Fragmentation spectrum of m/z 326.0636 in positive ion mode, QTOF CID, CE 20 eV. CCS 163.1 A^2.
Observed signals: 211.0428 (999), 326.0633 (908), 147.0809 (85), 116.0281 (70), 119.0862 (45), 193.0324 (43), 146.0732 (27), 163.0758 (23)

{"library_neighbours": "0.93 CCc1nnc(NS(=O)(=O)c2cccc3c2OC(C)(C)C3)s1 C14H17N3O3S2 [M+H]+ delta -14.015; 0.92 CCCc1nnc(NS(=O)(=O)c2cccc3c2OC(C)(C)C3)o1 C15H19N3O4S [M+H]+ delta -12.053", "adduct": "[M+H]+", "formula": "C13H15N3O3S2", "fragments": "211.0428 C10H11O3S+, 147.0809 C10H11O+, 116.0281 C3H6N3S+", "smiles": "CN(c1nncs1)S(=O)(=O)c1cccc2c1OC(C)(C)C2", "name": "N,2,2-trimethyl-N-(1,3,4-thiadiazol-2-yl)-2,3-dihydro-1-benzofuran-7-sulfonamide"}
